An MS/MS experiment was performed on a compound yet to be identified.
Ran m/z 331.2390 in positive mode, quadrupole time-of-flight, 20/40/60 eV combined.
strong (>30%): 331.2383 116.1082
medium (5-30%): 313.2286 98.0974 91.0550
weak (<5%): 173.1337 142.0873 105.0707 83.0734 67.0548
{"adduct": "[M+H]+", "formula": "C20H30N2O2", "smiles": "CN(CC1CC(O)C1)C(=O)NCC1(Cc2ccccc2)CCCC1", "name": "1-[(1-benzylcyclopentyl)methyl]-3-[(3-hydroxycyclobutyl)methyl]-3-methylurea"}
